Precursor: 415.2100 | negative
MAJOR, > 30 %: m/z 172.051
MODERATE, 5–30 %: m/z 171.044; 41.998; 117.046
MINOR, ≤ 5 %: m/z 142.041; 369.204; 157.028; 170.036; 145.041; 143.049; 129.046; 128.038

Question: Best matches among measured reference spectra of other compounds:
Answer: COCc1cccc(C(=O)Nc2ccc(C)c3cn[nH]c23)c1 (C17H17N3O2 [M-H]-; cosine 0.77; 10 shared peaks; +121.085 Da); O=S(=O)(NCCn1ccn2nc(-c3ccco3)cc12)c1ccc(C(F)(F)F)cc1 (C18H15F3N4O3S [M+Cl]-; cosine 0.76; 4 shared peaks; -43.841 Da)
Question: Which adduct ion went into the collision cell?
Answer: [M+HCOO]-
Question: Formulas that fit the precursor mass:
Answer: C19H26N6O2 (+0.2 ppm), C16H27FN6O3 (-2.9 ppm), C17H36FO3PS (+3.0 ppm), C18H30F4O3 (-3.5 ppm); 25 CHNOPSFCl formulas within 5 ppm
Question: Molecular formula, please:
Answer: C19H26N6O2
Question: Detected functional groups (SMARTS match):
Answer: urea, benzene ring, piperidine, pyrazole
Question: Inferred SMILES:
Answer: CCN1CCN(C2CCN(C(=O)Nc3ccc(C)c4cn[nH]c34)CC2)C1=O
Question: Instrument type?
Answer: Orbitrap ID-X, MSn scans merged into one pseudo-MS2
Question: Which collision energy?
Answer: NCE 15/20/40/60 merged
